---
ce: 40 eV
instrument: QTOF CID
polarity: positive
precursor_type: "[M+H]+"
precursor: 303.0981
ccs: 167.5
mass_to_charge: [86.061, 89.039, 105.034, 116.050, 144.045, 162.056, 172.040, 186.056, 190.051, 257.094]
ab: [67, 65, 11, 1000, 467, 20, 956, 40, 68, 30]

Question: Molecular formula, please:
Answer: C15H14N2O5
Question: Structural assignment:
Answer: O=C(O)C1COCCN1C(=O)c1coc(-c2ccccc2)n1
